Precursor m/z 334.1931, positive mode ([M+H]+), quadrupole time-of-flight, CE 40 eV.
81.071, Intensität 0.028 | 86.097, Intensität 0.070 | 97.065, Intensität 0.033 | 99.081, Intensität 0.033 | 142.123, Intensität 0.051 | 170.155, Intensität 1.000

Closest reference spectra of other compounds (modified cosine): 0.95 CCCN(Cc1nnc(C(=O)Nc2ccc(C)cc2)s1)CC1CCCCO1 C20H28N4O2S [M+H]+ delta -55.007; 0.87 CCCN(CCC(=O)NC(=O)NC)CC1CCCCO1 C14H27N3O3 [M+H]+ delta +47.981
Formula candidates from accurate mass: C19H28NO2P (+0.2 ppm), C18H24FN3O2 (+1.7 ppm), C15H28FN3O2S (-8.4 ppm); 27 CHNOPSFCl formulas within 10 ppm
Elemental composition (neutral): C18H24FN3O2
Exercise: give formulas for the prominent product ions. 170.155 C10H20NO+, 142.123 C8H16NO+, 99.081 C6H11O+, 97.065 C6H9O+, 86.097 C5H12N+
Count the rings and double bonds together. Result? 8
Substructures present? tertiary amine, benzene ring, aryl fluoride
Compound: {[3-(2-fluorophenyl)-1,2,4-oxadiazol-5-yl]methyl}[(oxan-2-yl)methyl]propylamine
Connectivity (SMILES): CCCN(Cc1nc(-c2ccccc2F)no1)CC1CCCCO1
